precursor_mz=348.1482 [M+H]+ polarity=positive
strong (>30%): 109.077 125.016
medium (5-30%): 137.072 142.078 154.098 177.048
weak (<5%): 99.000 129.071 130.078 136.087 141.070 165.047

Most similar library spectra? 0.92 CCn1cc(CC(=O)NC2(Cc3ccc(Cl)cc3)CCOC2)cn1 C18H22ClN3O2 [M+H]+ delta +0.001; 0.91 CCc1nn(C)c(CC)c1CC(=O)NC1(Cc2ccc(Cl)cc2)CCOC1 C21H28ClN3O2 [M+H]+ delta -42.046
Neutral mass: 347.1401
Neutral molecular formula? C18H22ClN3O2
Any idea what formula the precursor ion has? C18H23ClN3O2+
Fragment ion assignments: 137.072 C7H9N2O+; 125.016 C7H6Cl+; 109.077 C6H9N2+
Count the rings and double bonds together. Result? 9
Contained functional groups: amide; benzene ring; pyrazole; aryl chloride
Which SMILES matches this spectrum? Cc1n[nH]c(C)c1CC(=O)NC1(Cc2ccc(Cl)cc2)CCOC1
Instrument: Bruker timsTOF Pro 2
Which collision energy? 40 eV
Collision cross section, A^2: 176.0
